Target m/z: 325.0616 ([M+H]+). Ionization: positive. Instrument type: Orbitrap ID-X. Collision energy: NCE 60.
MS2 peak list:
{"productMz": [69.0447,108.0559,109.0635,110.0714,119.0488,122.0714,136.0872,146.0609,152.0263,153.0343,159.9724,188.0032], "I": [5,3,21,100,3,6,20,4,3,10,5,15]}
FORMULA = C14H14Cl2N4O
SMILES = CC(C(=O)Nc1cc(Cl)ccc1Cl)N1CCn2ccnc21
